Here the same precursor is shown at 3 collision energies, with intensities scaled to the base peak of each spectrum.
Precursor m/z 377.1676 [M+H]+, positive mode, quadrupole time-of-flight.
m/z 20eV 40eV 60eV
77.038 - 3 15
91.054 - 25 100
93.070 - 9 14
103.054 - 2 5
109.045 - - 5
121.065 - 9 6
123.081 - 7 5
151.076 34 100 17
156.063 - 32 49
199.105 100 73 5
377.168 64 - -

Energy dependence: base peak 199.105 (C10H13F2N2+) at low CE -> 91.054 (C7H7+) at high CE.
Fragments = 199.105 C10H13F2N2+, 156.063 C8H8F2N+, 93.070 C7H9+, 91.054 C7H7+, 77.038 C6H5+
Formula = C20H22F2N2O3
Smiles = COc1cccc(OC)c1CC(=O)N1CCN(c2c(F)cccc2F)CC1
